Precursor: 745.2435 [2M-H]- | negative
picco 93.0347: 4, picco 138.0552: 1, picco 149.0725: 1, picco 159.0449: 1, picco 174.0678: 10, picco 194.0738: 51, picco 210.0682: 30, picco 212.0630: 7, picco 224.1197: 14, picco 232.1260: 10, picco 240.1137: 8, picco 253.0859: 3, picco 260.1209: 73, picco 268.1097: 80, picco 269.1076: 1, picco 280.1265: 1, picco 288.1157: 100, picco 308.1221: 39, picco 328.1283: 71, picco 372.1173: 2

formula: C16H18F3N3O4
smiles: CCc1oc(C(=O)NC(c2c(C)nn(C)c2C)C(F)(F)F)cc1C(=O)O
name: 2-ethyl-5-{[2,2,2-trifluoro-1-(1,3,5-trimethyl-1H-pyrazol-4-yl)ethyl]carbamoyl}furan-3-carboxylic acid
instrument: Bruker timsTOF Pro 2
collision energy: 60 eV
ccs: 256.6
